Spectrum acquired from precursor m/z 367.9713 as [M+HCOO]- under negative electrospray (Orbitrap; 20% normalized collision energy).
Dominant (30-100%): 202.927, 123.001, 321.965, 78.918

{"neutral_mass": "322.9728", "fragments": "321.965 C12H9BrN3OS-, 78.918 Br-", "formula": "C12H10BrN3OS", "rdbe": "9", "groups": "urea; benzene ring; thiophene; aryl bromide", "smiles": "c1ccc(NC(=O)NN=Cc2ccc(Br)s2)cc1"}
